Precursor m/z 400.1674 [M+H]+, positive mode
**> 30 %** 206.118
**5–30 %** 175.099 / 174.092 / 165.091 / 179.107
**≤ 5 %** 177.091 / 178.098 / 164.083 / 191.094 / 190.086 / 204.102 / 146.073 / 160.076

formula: C21H22FN3O4
fragments: 206.118 C12H16NO2+, 191.094 C11H13NO2+, 179.107 C11H15O2+, 177.091 C11H13O2+, 175.099 C11H13NO+, 174.092 C11H12NO+, 165.091 C10H13O2+
smiles: COc1cc2c(cc1OC)CN(Cc1nc(COc3ccc(F)cc3)no1)CC2
instrument: Bruker timsTOF Pro 2
collision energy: 40 eV
ccs: 194.3
